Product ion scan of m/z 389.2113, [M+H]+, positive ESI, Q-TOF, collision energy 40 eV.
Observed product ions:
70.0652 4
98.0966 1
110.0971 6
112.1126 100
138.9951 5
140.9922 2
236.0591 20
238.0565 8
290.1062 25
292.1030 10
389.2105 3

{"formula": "C21H29ClN4O", "smiles": "CC1CCN(CC2CCCN(Cc3noc(-c4cccc(Cl)c4)n3)C2)CC1"}
